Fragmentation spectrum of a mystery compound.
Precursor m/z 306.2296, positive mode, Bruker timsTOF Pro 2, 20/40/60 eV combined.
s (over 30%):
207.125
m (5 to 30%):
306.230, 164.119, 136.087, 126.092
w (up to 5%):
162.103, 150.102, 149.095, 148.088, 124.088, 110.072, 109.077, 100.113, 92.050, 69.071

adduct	[M+H]+
neutral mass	305.2216
precursor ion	C16H28N5O+
fragments	207.125 C10H15N4O+; 164.119 C9H14N3+; 136.087 C7H10N3+; 126.092 C7H12NO+; 100.113 C6H14N+
formula	C16H27N5O
rdbe	6
groups	urea; piperidine
smiles	CCc1nc(C2CCN(C(=O)N(C)C3CCCC3)CC2)n[nH]1
